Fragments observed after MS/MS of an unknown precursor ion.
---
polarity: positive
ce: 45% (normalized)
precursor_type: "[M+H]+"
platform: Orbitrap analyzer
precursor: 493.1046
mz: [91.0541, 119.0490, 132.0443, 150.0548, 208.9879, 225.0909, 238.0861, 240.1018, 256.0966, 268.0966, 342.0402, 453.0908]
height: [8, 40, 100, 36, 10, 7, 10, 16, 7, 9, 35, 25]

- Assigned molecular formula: C23H19F3N2O5S
- Annotated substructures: amide; sulfonamide; benzene ring; trifluoromethyl
- Elucidated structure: O=C(Nc1ccc2c(c1)OCCO2)c1ccc(CNS(=O)(=O)c2cccc(C(F)(F)F)c2)cc1
